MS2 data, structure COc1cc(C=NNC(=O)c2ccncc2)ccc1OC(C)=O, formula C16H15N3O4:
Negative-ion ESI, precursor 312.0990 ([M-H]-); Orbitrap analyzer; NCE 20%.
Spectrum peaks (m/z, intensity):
121.0400 35 / 241.0734 87 / 284.0919 86 / 312.0980 1000
